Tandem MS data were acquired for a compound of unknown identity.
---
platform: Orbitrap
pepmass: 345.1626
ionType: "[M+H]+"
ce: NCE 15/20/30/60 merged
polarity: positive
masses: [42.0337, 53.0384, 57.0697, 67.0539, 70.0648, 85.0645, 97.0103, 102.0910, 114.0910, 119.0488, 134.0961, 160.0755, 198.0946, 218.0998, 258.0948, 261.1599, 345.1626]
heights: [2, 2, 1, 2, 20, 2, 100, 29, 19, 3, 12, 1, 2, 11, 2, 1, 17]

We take [M+H]+, so the intact neutral weighs 345.1626 - 1.0073 = 344.1553 Da.
Mass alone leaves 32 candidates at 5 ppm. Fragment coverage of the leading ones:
C9H22F2N8O2S -0.4 ppm, 93%
C19H24N2O2S -1.5 ppm, 100%
C12H21FN8OS +3.0 ppm, 100%
C16H25FN2O3S -4.8 ppm, 99%
Tied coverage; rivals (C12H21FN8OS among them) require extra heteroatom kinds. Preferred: C19H24N2O2S, -1.5 ppm, RDBE 9.
Fragment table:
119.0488 C8H7O+, loss of C11H18N2OS
114.0910 C6H12NO+, loss of C13H13NOS
102.0910 C5H12NO+, loss of C14H13NOS
97.0103 C5H5S+, loss of C14H20N2O2
70.0648 C4H8N+, loss of C15H17NO2S
Everything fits Cc1ccc(NC(=O)N(Cc2cccs2)C2CCOCC2)cc1C, a C19H24N2O2S molecule.
